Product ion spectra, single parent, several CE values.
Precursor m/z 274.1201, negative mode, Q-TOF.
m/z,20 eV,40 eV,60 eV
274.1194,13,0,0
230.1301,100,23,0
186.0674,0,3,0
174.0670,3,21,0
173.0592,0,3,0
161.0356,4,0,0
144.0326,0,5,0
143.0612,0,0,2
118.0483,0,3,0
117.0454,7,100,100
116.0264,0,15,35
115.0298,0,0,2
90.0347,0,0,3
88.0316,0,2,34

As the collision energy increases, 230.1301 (C13H16N3O-) gives way to 117.0454 (C7H5N2-) as the dominant ion.
ADDUCT	[M-H]-
FRAGMENTS	230.1301 C13H16N3O-; 174.0670 C9H8N3O-; 117.0454 C7H5N2-
FORMULA	C14H17N3O3
SMILES	CCC(C)N(CC(=O)O)C(=O)c1n[nH]c2ccccc12
